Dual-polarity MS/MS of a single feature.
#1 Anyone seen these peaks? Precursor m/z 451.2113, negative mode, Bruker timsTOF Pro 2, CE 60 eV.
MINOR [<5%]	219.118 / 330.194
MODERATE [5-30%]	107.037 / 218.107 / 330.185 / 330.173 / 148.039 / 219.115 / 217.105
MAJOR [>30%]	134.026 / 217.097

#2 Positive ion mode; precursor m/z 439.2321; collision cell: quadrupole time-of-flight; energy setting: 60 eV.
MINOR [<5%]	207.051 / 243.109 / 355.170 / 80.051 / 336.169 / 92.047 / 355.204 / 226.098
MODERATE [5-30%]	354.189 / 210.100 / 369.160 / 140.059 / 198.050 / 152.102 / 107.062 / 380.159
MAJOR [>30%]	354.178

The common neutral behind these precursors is 416.2419 from 451.2113 as [M+Cl]-, 416.2429 from 439.2321 as [M+Na]+.
1. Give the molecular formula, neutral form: C22H32N4O4
2. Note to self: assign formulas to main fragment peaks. from the [M+Na]+ precursor, 380.159 C19H23N3NaO4+; 354.178 C18H25N3NaO3+; 107.062 C6H7N2+
3. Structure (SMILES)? CC(C)NC(=O)N1CCCC(C(=O)Nc2cccc(OCC(=O)N3CCCC3)c2)C1
